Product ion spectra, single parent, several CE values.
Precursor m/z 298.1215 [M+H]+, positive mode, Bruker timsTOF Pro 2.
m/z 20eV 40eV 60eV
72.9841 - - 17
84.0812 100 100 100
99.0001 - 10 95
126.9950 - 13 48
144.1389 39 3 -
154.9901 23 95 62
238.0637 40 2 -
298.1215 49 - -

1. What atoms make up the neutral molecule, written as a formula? C15H20ClNO3
2. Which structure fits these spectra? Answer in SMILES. c1(Cl)ccc(O)c(C(=O)N2CCCC(OCCC)C2)c1
